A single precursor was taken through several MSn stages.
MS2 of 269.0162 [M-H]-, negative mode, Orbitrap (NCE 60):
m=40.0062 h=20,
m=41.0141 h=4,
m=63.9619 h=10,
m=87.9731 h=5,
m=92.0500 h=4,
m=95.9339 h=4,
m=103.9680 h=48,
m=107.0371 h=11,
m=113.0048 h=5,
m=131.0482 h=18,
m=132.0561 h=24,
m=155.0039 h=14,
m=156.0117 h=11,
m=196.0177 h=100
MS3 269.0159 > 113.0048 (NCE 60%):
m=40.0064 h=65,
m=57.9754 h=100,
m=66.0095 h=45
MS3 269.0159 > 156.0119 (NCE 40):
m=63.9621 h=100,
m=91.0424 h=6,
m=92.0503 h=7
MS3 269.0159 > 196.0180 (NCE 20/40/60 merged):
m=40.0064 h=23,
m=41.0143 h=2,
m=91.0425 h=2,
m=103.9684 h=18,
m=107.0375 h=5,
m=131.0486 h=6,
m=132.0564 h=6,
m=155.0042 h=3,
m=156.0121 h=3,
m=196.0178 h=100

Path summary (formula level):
C9H9N4O2S2- -(C6H6NO2S)-> C3H3N3S-
C9H9N4O2S2- -(C3H3N3S)-> C6H6NO2S-
Neutral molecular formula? C9H10N4O2S2. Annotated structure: Cc1nnc(NS(=O)(=O)c2ccc(N)cc2)s1. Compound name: sulfamethizole.
